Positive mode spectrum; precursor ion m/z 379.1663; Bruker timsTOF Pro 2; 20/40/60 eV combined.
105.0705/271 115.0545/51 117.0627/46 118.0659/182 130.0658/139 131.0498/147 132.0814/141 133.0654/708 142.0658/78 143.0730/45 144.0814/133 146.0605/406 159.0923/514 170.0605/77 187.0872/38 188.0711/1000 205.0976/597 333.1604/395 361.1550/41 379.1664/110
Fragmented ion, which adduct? [M+H]+
Candidate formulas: C15H28ClN4O3P (+0.7 ppm), C23H18N6 (-0.7 ppm), C20H27FN2S2 (-2.5 ppm), C22H22N2O4 (+2.8 ppm), C18H18N8O2 (+9.9 ppm); 98 CHNOPSFCl formulas within 10 ppm
What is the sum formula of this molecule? C22H22N2O4
MS2 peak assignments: 205.0976 C11H13N2O2+; 188.0711 C11H10NO2+; 159.0923 C10H11N2+; 146.0605 C9H8NO+; 133.0654 C9H9O+
Output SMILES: O=C(CC1CCOc2ccccc21)NC(Cc1c[nH]c2ccccc12)C(=O)O
